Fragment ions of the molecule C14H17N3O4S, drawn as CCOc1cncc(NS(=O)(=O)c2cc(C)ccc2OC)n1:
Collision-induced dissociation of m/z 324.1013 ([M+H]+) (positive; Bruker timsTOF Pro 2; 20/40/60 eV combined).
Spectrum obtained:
mz = 77.039, relInt = 13 / mz = 83.049, relInt = 9 / mz = 84.033, relInt = 15 / mz = 91.055, relInt = 45 / mz = 93.071, relInt = 14 / mz = 109.065, relInt = 4 / mz = 111.043, relInt = 18 / mz = 124.051, relInt = 4 / mz = 137.060, relInt = 9 / mz = 138.067, relInt = 5 / mz = 139.022, relInt = 6 / mz = 139.074, relInt = 6 / mz = 185.027, relInt = 27 / mz = 202.029, relInt = 4 / mz = 296.071, relInt = 19 / mz = 324.102, relInt = 100
Ion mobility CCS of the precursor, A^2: 178.1
